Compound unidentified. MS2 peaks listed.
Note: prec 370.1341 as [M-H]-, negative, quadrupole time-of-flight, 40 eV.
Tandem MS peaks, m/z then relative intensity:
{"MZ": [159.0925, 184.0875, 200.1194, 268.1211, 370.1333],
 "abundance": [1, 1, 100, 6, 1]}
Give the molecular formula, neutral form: C18H21N5O2S. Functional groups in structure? amide, methoxy, benzene ring, thiazole. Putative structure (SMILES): COCc1csc(NC(=O)c2nc(C)n(-c3ccccc3C(C)C)n2)n1. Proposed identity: N-[4-(methoxymethyl)-1,3-thiazol-2-yl]-5-methyl-1-[2-(propan-2-yl)phenyl]-1H-1,2,4-triazole-3-carboxamide.
